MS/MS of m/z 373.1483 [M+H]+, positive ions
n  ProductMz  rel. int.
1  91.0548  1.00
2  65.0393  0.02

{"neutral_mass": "372.1398", "candidate_formulas": "C11H17FN10O4 (-2.2 ppm), C19H18F2N4O2 (+3.3 ppm), C9H16F4N10O2 (+4.4 ppm), C10H24N6O7S (-4.6 ppm); 100 CHNOPSFCl formulas within 10 ppm", "formula": "C19H18F2N4O2", "rdbe": "12", "groups": "tertiary amine; benzene ring; pyridine; morpholine", "smiles": "c1cccc(CN2CCOC(c3nc(-c4ccc(C(F)F)nc4)no3)C2)c1", "instrument": "Bruker timsTOF Pro 2", "collision_energy": "60 eV", "ccs": "198.1"}
